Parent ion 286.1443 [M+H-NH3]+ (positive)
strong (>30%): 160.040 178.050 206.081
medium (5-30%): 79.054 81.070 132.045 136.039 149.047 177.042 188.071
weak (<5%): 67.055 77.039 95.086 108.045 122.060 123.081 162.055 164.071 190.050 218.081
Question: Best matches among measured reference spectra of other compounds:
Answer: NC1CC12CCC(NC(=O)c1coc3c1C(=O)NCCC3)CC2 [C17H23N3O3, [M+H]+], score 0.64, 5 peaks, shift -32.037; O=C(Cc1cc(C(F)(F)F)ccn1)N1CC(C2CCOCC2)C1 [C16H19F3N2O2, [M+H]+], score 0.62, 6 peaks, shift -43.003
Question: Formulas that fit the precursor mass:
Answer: C17H22N2O3 (+1.8 ppm), C12H22F4N2O2 (+6.1 ppm), C10H19FN8O2 (+6.9 ppm); 21 CHNOPSFCl formulas within 10 ppm
Question: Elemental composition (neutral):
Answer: C17H22N2O3
Question: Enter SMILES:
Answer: CCOc1ccc(NC(=O)C2CC23CCCC3)c(C(N)=O)c1
Question: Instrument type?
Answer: Bruker timsTOF Pro 2
Question: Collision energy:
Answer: 40 eV
Question: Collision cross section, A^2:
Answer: 172.0
